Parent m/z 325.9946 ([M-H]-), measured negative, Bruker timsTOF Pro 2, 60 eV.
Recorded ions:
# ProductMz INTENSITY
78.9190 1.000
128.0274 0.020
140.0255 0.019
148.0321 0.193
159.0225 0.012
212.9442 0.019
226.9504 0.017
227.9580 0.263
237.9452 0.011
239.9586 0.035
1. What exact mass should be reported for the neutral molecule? 327.0019
2. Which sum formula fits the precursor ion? C12H10BrFN3O2-
3. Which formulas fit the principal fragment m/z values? 239.9586 C8H4BrFN3-, 227.9580 C7H4BrFN3-, 148.0321 C7H3FN3-, 78.9190 Br-
4. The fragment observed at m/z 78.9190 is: Br-
5. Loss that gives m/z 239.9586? C4H6O2
6. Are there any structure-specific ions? 78.9190 = bromide
7. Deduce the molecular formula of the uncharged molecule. C12H11BrFN3O2
8. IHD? 8
9. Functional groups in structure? amide, benzene ring, imidazole, aryl fluoride, aryl bromide
10. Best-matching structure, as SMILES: O=C(CC1COC1)Nc1nc2cc(Br)c(F)cc2[nH]1
